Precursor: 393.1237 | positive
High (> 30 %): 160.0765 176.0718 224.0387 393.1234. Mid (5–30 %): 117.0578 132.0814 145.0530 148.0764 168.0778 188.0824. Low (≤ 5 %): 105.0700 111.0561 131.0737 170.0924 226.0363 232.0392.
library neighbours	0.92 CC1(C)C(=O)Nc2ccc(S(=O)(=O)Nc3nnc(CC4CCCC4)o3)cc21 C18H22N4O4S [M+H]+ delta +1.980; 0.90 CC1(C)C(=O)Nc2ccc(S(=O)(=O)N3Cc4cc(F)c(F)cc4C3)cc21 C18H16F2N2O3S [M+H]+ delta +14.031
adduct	[M+H]+
neutral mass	392.1154
candidate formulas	C17H20N4O5S (+2.5 ppm), C20H17ClN6O (+3.0 ppm), C21H22ClFO4 (-6.7 ppm); 163 CHNOPSFCl formulas within 10 ppm
formula	C17H20N4O5S
precursor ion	C17H21N4O5S+
groups	lactam; sulfonamide; benzene ring; morpholine
smiles	Cc1nnc(C2CN(S(=O)(=O)c3ccc4c(c3)C(C)(C)C(=O)N4)CCO2)o1
name	3,3-dimethyl-5-{[2-(5-methyl-1,3,4-oxadiazol-2-yl)morpholin-4-yl]sulfonyl}-2,3-dihydro-1H-indol-2-one
instrument	Bruker timsTOF Pro 2
collision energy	stepped 20/40/60 eV
ccs	193.2
